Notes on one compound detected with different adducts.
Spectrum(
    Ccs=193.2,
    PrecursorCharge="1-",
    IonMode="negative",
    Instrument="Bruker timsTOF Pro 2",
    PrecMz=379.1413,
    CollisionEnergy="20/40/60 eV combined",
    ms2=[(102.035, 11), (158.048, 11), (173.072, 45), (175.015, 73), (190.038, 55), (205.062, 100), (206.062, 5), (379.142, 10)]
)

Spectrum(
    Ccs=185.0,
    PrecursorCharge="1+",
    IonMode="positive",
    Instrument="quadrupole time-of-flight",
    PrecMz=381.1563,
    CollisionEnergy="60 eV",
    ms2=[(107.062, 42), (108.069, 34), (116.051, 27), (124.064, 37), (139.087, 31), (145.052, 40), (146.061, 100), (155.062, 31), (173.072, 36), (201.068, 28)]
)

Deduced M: 380.1486 from 379.1413 as [M-H]-; 380.1490 from 381.1563 as [M+H]+.
formula	C20H20N4O4
fragments	from the [M-H]- precursor, 205.062 C10H9N2O3-, 190.038 C9H6N2O3-, 173.072 C10H9N2O-, 158.048 C9H6N2O-, 102.035 C7H4N-
smiles	COc1ccc(NC(C)=O)cc1NC(=O)Cc1nn(C)c(=O)c2ccccc12
name	N-(5-acetamido-2-methoxyphenyl)-2-(3-methyl-4-oxo-3,4-dihydrophthalazin-1-yl)acetamide
